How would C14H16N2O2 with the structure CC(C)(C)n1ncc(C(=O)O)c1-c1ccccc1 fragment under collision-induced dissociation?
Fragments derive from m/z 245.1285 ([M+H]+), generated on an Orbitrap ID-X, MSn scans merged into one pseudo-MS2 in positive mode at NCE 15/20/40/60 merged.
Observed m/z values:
(40.0182 3) (51.0229 7) (57.0697 5)(C4H9+) (63.0229 5) (77.0385 19)(C6H5+) (89.0385 10) (91.0542 3) (95.0491 15) (104.0494 8)(C7H6N+) (105.0447 3)(C6H5N2+) (115.0542 6) (116.0494 19) (128.0494 2)(C9H6N+) (130.0287 3)(C8H4NO+) (143.0604 3)(C9H7N2+) (144.0444 30) (171.0553 100)(C10H7N2O+) (189.0659 68)(C10H9N2O2+)
